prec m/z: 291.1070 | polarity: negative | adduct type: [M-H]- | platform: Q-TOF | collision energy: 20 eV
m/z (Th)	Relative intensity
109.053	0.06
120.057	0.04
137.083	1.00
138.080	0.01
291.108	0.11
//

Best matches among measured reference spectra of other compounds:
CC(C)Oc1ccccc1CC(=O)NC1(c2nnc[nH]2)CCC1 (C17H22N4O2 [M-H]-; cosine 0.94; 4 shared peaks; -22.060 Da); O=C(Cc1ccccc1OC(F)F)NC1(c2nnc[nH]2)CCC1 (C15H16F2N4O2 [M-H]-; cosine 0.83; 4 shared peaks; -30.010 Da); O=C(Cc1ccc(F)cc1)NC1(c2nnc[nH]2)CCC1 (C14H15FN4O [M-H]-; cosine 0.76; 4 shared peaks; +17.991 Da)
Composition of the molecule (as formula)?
C14H14F2N4O
Give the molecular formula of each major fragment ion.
137.083 C6H9N4-, 120.057 C6H6N3-
Key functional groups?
amide, benzene ring, aryl fluoride
Structural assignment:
O=C(Cc1cccc(F)c1F)NC1(c2nnc[nH]2)CCC1
